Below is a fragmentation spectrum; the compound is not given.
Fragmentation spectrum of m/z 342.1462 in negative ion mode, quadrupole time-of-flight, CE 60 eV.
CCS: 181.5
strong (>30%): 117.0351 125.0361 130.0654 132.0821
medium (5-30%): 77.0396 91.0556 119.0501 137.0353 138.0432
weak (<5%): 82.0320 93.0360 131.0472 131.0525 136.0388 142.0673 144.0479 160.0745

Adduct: [M-H]-
Fragments: 132.0821 C9H10N-, 130.0654 C9H8N-, 117.0351 C8H5O-
Formula: C18H21N3O4
Rdbe: 10
Groups: amide; benzene ring; morpholine; pyrimidine
Smiles: Cc1[nH]c(=O)[nH]c(=O)c1CCC(=O)N1CCOCC1c1ccccc1
Name: 6-methyl-5-[3-oxo-3-(3-phenylmorpholin-4-yl)propyl]-1,2,3,4-tetrahydropyrimidine-2,4-dione
